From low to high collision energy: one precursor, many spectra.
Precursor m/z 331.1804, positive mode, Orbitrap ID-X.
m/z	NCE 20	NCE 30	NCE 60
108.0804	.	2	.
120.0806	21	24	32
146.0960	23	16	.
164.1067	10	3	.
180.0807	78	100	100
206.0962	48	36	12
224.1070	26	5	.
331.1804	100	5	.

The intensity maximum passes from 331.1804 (C22H23N2O+) at low energy to 180.0807 (C13H10N+) at high energy.
1. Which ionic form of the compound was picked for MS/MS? [M+H]+
2. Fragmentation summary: 224.1070 C15H14NO+; 206.0962 C15H12N+; 180.0807 C13H10N+; 146.0960 C10H12N+; 120.0806 C8H10N+
3. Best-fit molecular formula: C22H22N2O
4. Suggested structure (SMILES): Cc1ccc(NCC(O)Cn2c3ccccc3c3ccccc32)cc1
